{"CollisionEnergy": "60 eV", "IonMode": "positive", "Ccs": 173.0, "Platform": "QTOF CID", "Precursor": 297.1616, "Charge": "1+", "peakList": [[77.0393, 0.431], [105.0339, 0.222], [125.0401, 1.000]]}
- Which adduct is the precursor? [M+H]+
- Computed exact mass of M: 296.1536
- Formula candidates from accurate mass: C15H21FN2O3 (+2.4 ppm), C13H26FO4P (-3.2 ppm), C18H20N2O2 (+6.2 ppm), C8H18F2N8O2 (+7.6 ppm); 25 CHNOPSFCl formulas within 10 ppm
- Based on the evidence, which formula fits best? C15H21FN2O3
- Main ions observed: 125.0401 C7H6FO+; 105.0339 C7H5O+
- Give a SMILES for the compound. CCOc1ccc(CN2CCCC(O)(C(N)=O)C2)cc1F
